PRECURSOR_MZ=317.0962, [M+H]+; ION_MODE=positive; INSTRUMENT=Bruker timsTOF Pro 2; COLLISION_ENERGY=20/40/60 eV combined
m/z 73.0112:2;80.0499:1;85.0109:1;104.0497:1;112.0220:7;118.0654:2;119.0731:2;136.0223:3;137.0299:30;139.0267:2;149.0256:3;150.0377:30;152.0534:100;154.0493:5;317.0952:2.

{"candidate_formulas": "C16H16N2O3S (+2.4 ppm), C8H21ClN6OS2 (-5.6 ppm), C9H16F3N4O3P (-7.2 ppm); 66 CHNOPSFCl formulas within 10 ppm", "formula": "C16H16N2O3S", "fragments": "152.0534 C8H10NS+, 150.0377 C8H8NS+, 137.0299 C7H7NS+, 136.0223 C7H6NS+, 112.0220 C5H6NS+", "smiles": "C(=O)(NC(c1ncc(C)s1)C1CC1)c1ccc(C(=O)O)cc1", "name": "4-{[cyclopropyl(5-methyl-1,3-thiazol-2-yl)methyl]carbamoyl}benzoic acid"}
